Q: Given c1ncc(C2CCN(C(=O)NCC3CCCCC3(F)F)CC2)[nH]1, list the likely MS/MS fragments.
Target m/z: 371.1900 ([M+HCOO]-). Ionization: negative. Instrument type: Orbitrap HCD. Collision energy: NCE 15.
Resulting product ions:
44.998|74
150.103|65
325.184|100
371.190|5
